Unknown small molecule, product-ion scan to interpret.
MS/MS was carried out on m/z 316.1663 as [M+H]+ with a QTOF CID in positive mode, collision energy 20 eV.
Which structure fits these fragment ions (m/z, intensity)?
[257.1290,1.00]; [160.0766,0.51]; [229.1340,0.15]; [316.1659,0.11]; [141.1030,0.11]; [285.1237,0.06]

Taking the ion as [M+H]+, the neutral mass is 316.1663 - 1.0073 = 315.1590 Da.
Entry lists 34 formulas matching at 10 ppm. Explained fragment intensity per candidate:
C17H21N3O3 +2.3 ppm, 100%
C11H22N7O2P +5.6 ppm, 100%
C10H18FN9O2 +7.2 ppm, 100%
Tied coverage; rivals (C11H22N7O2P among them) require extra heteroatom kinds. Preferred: C17H21N3O3, +2.3 ppm, RDBE 9.
Assigned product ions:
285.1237 C16H17N2O3+, loss of methylamine (CH5N)
257.1290 C15H17N2O2+, loss of C2H5NO
229.1340 C14H17N2O+, loss of C3H5NO2
160.0766 C10H10NO+, loss of C7H12N2O2
141.1030 C7H13N2O+, loss of C10H9NO2
Confirmed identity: 1-[2-(5-methoxy-1H-indol-1-yl)acetyl]-N-methylpyrrolidine-2-carboxamide, C17H21N3O3, CNC(=O)C1CCCN1C(=O)Cn1ccc2cc(OC)ccc21
Stereoisomers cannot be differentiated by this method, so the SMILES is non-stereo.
